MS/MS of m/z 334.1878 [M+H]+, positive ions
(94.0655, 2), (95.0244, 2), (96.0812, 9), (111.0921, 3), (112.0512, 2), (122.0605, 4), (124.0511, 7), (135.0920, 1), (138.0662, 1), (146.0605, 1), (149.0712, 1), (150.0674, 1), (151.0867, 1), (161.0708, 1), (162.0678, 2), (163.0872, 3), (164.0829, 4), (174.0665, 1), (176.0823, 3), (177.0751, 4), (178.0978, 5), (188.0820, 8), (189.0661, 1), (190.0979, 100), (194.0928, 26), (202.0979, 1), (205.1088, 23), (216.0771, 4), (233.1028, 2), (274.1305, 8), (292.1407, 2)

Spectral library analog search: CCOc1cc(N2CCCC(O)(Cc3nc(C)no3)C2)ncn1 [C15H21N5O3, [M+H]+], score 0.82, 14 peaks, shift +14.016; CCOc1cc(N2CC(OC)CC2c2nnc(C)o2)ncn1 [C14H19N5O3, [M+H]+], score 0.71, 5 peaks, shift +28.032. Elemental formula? C16H23N5O3. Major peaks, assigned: 194.0928 C9H12N3O2+; 190.0979 C10H12N3O+; 96.0812 C6H10N+. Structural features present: alcohol; piperidine; pyrimidine. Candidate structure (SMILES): Cc1noc(CC2(O)CCCN(c3cc(OC(C)C)ncn3)C2)n1. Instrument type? Bruker timsTOF Pro 2. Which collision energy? 40 eV. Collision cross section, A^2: 178.1.
